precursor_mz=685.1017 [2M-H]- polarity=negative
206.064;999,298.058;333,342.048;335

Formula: C14H17NO5S2
Smiles: O=C(O)C1CS(=O)(=O)CCN1C(=O)c1csc2c1CCCC2
Instrument: Bruker timsTOF Pro 2
Collision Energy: 40 eV
Ccs: 241.4
